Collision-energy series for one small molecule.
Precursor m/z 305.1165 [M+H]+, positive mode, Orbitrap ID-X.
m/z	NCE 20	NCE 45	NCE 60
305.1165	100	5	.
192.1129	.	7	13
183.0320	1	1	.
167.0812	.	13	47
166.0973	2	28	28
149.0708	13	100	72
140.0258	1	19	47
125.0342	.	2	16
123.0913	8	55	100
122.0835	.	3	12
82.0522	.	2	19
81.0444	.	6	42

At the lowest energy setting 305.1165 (C15H18ClN4O+) is the base peak; at the highest, 123.0913 (C7H11N2+) is.
Annotated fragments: 192.1129 C10H14N3O+; 166.0973 C8H12N3O+; 149.0708 C8H9N2O+; 140.0258 C7H7ClN+; 123.0913 C7H11N2+; 122.0835 C7H10N2+; 82.0522 C4H6N2+; 81.0444 C4H5N2+. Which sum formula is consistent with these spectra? C15H17ClN4O. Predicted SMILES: CC(NC(=O)c1cnc2n1CCCC2)c1ccc(Cl)cn1.
